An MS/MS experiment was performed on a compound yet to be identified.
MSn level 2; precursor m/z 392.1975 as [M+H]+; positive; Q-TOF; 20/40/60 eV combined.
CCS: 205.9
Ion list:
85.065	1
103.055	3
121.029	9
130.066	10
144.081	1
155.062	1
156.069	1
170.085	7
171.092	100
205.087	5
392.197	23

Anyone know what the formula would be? C23H25N3O3
Write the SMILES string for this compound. Cn1ccnc1C(NC(=O)c1ccc(OCC2CCCO2)cc1)c1ccccc1
What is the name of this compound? N-[(1-methyl-1H-imidazol-2-yl)(phenyl)methyl]-4-[(oxolan-2-yl)methoxy]benzamide
